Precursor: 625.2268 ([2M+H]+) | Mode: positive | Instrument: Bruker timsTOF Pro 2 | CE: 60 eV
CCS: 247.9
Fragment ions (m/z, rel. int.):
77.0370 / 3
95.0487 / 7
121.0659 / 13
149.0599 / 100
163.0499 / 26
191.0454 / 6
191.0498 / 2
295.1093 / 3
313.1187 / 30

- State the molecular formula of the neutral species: C17H16N2O4
- Give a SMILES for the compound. CCOc1cccc(C(=O)Nc2ccc3c(c2)oc(=O)n3C)c1
- What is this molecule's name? 3-ethoxy-N-(3-methyl-2-oxo-2,3-dihydro-1,3-benzoxazol-6-yl)benzamide
